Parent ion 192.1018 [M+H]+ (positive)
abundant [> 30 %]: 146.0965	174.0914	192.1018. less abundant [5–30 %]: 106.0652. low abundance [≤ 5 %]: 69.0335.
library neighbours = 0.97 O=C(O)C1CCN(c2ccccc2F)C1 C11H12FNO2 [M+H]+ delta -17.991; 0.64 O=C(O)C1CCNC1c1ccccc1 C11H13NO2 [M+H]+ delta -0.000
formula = C11H13NO2
precursor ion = C11H14NO2+
fragments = 174.0914 C11H12NO+, 146.0965 C10H12N+, 106.0652 C7H8N+
neutral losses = H2O (water) to 174.0914; CH2O2 (formic acid (or H2O + CO)) to 146.0965
groups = carboxylic acid, aniline nitrogen, benzene ring, pyrrolidine
smiles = O=C(O)C1CCN(c2ccccc2)C1
instrument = Orbitrap ID-X
collision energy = NCE 20%
